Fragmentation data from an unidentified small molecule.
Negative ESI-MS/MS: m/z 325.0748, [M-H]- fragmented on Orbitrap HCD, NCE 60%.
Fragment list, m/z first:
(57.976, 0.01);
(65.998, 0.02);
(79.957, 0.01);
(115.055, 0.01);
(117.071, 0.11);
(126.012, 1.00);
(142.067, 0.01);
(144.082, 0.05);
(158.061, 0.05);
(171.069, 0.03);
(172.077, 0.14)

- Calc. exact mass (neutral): 326.0822
- Formula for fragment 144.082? C10H10N-
- From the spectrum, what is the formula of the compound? C18H15ClN2O2
- Write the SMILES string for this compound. Cc1ccc(-c2cc(CC(=O)Nc3ccc(Cl)cc3)no2)cc1
